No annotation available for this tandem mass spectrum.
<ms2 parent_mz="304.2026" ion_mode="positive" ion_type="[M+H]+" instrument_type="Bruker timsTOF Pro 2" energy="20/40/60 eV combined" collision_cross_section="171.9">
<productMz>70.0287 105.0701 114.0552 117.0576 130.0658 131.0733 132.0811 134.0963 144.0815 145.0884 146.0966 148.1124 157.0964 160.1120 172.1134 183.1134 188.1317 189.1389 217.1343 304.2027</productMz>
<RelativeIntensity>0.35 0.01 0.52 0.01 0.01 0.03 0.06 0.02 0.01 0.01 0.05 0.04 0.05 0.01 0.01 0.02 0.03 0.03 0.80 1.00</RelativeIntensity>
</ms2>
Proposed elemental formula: C17H25N3O2. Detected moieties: aniline nitrogen; urea; benzene ring; piperazine; morpholine. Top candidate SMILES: Cc1cccc(N2CCN(C(=O)N3CCOCC3)CC2)c1C.
